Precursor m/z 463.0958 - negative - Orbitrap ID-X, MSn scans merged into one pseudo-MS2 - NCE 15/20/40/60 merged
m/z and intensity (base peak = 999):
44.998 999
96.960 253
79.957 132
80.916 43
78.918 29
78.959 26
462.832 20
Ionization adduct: [M+HCOO]-. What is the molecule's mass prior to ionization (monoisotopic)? 418.0979. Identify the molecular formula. C18H19ClN6O2S. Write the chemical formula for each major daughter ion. 96.960 HO4S-, 79.957 O3S-. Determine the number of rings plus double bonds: 12. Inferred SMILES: O=S(=O)(c1cccc(Cl)c1)N1CCN(c2cnn3c(C4CC4)nnc3c2)CC1. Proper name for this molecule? 1-(3-CHLOROBENZENESULFONYL)-4-{3-CYCLOPROPYL-[1,2,4]TRIAZOLO[4,3-B]PYRIDAZIN-7-YL}PIPERAZINE.
